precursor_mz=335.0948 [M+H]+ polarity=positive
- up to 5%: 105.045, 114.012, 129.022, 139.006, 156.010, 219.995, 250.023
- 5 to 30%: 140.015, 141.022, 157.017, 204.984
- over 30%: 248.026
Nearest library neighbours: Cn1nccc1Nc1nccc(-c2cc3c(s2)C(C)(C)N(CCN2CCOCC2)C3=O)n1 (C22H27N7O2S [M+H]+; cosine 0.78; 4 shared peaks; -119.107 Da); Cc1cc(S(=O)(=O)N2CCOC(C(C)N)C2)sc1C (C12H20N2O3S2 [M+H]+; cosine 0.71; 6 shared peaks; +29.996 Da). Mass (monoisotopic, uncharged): 334.0866. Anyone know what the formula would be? C12H19ClN4O3S. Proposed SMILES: CCCNC(=O)CNS(=O)(=O)c1cnc(NCC)c(Cl)c1. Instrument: Bruker timsTOF Pro 2. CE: 40 eV. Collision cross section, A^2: 181.5.
